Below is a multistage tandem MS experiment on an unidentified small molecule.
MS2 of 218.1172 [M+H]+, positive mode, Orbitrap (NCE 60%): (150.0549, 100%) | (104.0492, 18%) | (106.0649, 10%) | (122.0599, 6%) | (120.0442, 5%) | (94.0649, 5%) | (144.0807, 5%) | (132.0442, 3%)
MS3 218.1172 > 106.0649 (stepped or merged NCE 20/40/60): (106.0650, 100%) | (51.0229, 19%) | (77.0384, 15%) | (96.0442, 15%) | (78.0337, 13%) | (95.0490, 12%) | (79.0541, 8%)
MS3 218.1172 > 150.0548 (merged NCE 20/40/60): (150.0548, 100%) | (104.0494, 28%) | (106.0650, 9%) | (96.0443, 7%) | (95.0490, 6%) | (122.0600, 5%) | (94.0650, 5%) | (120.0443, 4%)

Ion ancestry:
C13H16NO2+ -(C6H8O2)-> C7H8N+
C13H16NO2+ -(C5H8)-> C8H8NO2+
Q: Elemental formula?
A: C13H15NO2
Q: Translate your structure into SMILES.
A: O=C(O)C1(c2cccnc2)CC2(CCC2)C1
